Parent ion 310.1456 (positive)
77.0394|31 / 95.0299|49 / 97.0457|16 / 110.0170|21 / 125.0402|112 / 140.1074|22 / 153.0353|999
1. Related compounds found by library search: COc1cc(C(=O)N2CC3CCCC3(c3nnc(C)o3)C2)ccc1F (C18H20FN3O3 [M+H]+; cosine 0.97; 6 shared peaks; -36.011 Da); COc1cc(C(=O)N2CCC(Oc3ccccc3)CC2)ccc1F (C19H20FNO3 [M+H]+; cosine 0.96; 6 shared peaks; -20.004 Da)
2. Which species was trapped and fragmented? [M+H]+
3. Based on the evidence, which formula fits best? C16H20FNO4
4. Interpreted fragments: 153.0353 C8H6FO2+; 125.0402 C7H6FO+; 95.0299 C6H4F+
5. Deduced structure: COc1ccc(C(=O)N2CCCCC2CCC(=O)O)cc1F
6. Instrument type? Bruker timsTOF Pro 2
7. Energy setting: 40 eV
8. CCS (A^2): 170.4
